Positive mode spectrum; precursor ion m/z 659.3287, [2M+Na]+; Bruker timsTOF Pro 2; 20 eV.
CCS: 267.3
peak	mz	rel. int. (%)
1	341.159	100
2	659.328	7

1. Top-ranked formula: C16H22N4O3
2. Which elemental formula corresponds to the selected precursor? C32H44N8NaO6+
